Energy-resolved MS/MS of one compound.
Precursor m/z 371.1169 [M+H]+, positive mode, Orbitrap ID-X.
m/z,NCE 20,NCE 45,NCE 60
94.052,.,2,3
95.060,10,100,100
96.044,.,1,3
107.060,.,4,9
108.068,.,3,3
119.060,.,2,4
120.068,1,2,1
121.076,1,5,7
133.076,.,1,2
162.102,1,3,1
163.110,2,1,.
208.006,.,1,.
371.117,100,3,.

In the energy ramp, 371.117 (C18H19N4O3S+) starts as the base peak and 95.060 (C5H7N2+) ends as it.
1. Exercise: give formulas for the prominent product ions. 95.060 C5H7N2+
2. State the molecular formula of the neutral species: C18H18N4O3S
3. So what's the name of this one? 6-{[4-(PYRIDIN-2-YL)PIPERAZIN-1-YL]SULFONYL}-1,2-DIHYDROQUINOLIN-2-ONE
4. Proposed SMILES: O=c1ccc2cc(S(=O)(=O)N3CCN(c4ccccn4)CC3)ccc2[nH]1
